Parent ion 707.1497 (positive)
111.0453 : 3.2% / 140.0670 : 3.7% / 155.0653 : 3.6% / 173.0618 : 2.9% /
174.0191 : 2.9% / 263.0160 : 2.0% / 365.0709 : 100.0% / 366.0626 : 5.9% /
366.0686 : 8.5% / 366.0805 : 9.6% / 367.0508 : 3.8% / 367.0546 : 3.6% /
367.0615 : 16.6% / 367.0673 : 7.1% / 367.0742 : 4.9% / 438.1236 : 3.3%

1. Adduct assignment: [2M+Na]+
2. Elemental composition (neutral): C15H19ClN2O3S
3. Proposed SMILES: CN(C)S(=O)(=O)c1cc(C(=O)NC2(C)CC=CC2)ccc1Cl
4. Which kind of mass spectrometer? Bruker timsTOF Pro 2
5. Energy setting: 60 eV
6. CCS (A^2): 241.4
